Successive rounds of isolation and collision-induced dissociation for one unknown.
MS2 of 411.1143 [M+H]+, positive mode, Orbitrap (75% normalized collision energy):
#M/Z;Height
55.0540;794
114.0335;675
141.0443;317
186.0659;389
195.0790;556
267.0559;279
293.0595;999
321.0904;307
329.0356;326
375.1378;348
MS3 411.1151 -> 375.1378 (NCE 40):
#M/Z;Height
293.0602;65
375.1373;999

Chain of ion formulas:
C22H21Cl2N4+ -(ClH)-> C22H20ClN4+
FORMULA: C22H20Cl2N4
SMILES: Clc1ccc(Nc2nc3ccccc3c3nc(C4CCCCC4)[nH]c23)cc1Cl
